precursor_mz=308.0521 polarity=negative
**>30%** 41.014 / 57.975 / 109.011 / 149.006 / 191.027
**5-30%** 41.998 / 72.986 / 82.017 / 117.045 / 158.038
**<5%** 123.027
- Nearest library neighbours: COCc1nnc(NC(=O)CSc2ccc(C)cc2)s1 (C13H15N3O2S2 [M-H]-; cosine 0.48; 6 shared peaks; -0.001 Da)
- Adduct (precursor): [M-H]-
- Exact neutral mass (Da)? 309.0606
- Which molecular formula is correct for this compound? C13H15N3O2S2
- Key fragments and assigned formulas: 158.038 C5H8N3OS-, 149.006 C8H5OS-, 123.027 C7H7S-, 109.011 C6H5S-, 57.975 CNS-, 41.998 CNO-
- Unsaturation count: 8
- Which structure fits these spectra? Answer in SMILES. CCOCc1nnc(NC(=O)CSc2ccccc2)s1
- Instrument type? Orbitrap ID-X
- Energy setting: NCE 60
